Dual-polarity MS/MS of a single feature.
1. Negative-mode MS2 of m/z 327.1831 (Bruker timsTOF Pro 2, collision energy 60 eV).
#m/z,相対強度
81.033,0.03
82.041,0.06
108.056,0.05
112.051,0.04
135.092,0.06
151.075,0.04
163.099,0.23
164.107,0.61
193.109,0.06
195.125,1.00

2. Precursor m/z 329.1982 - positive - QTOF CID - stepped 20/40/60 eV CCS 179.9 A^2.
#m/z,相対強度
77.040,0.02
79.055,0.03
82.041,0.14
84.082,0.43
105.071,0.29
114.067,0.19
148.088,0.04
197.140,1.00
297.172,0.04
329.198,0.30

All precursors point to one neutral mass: 328.1904 from 327.1831 as [M-H]-, 328.1909 from 329.1982 as [M+H]+.
Question: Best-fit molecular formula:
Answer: C18H24N4O2
Question: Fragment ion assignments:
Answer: from the [M-H]- precursor, 195.125 C9H15N4O-, 164.107 C10H14NO-, 163.099 C8H11N4-, 135.092 C8H11N2-, 82.041 C3H4N3-
Question: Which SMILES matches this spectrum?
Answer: C1CCCC(c2nc(COC)n[nH]2)N1C(=O)Cc1ccccc1C
